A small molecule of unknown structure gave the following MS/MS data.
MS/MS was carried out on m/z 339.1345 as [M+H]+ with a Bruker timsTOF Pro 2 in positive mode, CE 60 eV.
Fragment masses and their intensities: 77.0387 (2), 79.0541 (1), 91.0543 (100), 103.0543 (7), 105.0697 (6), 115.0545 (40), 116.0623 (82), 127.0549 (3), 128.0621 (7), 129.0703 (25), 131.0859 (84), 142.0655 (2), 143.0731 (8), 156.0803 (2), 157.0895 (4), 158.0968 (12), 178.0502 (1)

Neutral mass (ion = [M+H]+): 339.1345 - 1.0073 = 338.1272 Da.
The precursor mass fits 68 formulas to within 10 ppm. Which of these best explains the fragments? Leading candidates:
C12H18N8O2S -0.4 ppm, 100%
C19H18N2O4 +1.7 ppm, 100%
C20H14N6 -2.3 ppm, 100%
Fragment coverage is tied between C19H18N2O4 and C20H14N6; the assignment is C19H18N2O4 (+1.7 ppm, RDBE 12).
Main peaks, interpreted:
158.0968 C11H12N+, loss of C8H7NO4
143.0731 C10H9N+, loss of C9H10NO4
105.0697 C8H9+, loss of C11H10N2O4
103.0543 C8H7+, loss of C11H12N2O4
91.0543 C7H7+, loss of C12H12N2O4
Fragment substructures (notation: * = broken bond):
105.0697 *c1ccc(C)cc1C
103.0543 *c1ccc(C)cc1C
Best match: methyl 1-{[2-(2,4-dimethylphenyl)-1,3-oxazol-4-yl]methyl}-6-oxo-1,6-dihydropyridine-3-carboxylate (C19H18N2O4), SMILES O=C(OC)c1ccc(=O)n(Cc2coc(-c3ccc(C)cc3C)n2)c1
